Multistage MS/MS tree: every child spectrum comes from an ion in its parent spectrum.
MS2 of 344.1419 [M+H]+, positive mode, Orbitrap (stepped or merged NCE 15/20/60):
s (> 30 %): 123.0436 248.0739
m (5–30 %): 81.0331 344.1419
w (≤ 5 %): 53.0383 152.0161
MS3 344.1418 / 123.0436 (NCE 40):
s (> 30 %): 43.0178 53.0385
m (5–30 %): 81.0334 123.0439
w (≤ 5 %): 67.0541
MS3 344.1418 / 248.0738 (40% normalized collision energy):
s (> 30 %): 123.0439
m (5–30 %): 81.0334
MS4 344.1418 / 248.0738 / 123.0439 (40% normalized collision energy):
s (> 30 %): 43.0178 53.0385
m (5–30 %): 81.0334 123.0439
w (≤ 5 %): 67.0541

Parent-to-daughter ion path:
C18H22N3O2S+, minus C11H15N3S gives C7H7O2+
C18H22N3O2S+, minus C5H8N2 gives C13H14NO2S+, minus C6H7NS gives C7H7O2+
Q: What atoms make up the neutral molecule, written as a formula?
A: C18H21N3O2S
Q: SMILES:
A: Cc1cc(C)n(C(CNC(=O)c2cc(C)oc2C)c2cccs2)n1
